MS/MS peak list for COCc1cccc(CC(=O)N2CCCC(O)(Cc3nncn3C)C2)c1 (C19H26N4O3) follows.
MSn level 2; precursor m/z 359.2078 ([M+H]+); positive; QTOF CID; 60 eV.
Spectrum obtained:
strong (>30%): 96.081 [C6H10N+] 98.061 [C5H8NO+] 98.072 [C4H8N3+] 105.070 [C8H9+]
medium (5-30%): 70.066 [C4H8N+] 77.040 [C6H5+] 79.055 [C6H7+] 80.050 [C5H6N+] 82.066 [C5H8N+] 84.057 [C3H6N3+] 94.066 [C6H8N+] 97.064 [C6H9O+] 103.055 [C8H7+] 131.050 [C9H7O+] 134.072 [C7H8N3+] 150.103 [C8H12N3+] 152.119 [C8H14N3+] 162.103 [C9H12N3+] 179.130 [C9H15N4+] 200.118
Ion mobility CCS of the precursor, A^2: 176.6
